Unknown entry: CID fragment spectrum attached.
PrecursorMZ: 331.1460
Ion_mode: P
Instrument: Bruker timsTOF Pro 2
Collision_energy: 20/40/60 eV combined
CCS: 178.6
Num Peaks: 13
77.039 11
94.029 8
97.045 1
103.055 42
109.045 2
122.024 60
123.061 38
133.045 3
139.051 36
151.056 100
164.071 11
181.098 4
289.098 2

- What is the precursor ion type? [M+H]+
- Give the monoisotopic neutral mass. 330.1380
- Composition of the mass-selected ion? C18H20FN2O3+
- Peak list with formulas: 151.056 C9H8FO+, 122.024 C6H4NO2+, 103.055 C8H7+
- Fragment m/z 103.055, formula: C8H7+
- Formula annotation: C18H19FN2O3
- In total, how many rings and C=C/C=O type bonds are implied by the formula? 10
- Can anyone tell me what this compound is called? N-(6-fluoro-3,4-dihydro-2H-1-benzopyran-4-yl)-2-(propan-2-yloxy)pyridine-3-carboxamide
- Putative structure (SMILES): CC(C)Oc1ncccc1C(=O)NC1CCOc2ccc(F)cc21
